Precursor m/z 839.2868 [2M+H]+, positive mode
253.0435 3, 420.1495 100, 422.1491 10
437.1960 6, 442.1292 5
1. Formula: C22H21N5O2S
2. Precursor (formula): C44H43N10O4S2+
3. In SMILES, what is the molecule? Cc1noc(C2CCCN(C(=O)c3cn(-c4ccccc4)nc3-c3cccs3)C2)n1
4. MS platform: Bruker timsTOF Pro 2
5. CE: 20 eV
6. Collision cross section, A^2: 267.8
